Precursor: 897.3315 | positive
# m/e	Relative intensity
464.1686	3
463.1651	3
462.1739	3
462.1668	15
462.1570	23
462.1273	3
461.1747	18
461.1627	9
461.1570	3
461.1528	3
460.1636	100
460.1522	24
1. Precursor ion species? [2M+Na]+
2. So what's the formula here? C21H28ClN3O5
3. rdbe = 9
4. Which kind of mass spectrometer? Bruker timsTOF Pro 2
5. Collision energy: 60 eV
